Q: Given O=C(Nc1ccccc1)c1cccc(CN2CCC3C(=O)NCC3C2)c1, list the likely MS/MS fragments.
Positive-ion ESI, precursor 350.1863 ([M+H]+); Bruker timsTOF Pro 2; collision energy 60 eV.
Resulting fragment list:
        mz  Abundance assignment
================================
    89.039         25      C7H5+
    90.047        100      C7H6+
   118.042         52
   165.071         31
   167.075         23    C12H9N+
   195.069         28   C13H9NO+
   208.077         14  C14H10NO+
   210.092         16  C14H12NO+
Ion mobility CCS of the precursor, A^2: 197.4
